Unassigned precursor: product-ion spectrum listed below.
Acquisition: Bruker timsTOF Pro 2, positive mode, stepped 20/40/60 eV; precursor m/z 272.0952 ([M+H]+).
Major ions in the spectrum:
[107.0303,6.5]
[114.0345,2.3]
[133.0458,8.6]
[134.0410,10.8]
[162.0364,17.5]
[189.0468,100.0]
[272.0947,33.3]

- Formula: C13H10FN5O
- Can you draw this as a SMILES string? Fc1ccccc1-c1n[nH]cc1C(=O)Nc1cn[nH]c1
